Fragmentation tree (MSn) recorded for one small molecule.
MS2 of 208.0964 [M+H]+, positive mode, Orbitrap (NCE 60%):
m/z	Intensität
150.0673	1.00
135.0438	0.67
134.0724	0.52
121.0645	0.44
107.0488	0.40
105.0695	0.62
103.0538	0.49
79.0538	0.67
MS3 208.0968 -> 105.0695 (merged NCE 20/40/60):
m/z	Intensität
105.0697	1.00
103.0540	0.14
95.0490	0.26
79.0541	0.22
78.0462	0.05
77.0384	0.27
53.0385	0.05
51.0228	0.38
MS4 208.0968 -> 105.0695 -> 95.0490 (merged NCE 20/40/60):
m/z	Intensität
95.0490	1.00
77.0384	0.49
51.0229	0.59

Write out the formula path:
C11H14NO3+ -(C3H5NO3)-> C8H9+
Question: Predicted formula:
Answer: C11H13NO3
Question: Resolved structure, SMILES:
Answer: COc1cc2c(cc1OC)C(=O)NCC2
Question: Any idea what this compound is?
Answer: Corydaldine
Question: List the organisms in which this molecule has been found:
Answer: Aristolochia littoralis, Aristolochia elegans
